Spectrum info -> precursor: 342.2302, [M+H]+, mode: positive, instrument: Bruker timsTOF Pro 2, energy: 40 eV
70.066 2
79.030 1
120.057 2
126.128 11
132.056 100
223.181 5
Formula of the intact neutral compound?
C19H27N5O
Determine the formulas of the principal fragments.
223.181 C13H23N2O+, 132.056 C7H6N3+, 126.128 C8H16N+
What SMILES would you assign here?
c1cncc2ncc(CN3CCCC3C(=O)NCC3CCCCC3)n12
